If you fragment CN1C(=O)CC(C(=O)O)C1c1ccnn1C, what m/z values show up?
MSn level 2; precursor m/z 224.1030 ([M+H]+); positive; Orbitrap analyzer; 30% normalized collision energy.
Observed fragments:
224.103=0.379
206.092=0.154
180.113=0.075
178.097=0.237
165.066=0.133
149.071=0.184
147.055=0.140
142.050=0.167
121.076=0.399
95.012=0.055
83.060=1.000
70.065=0.380
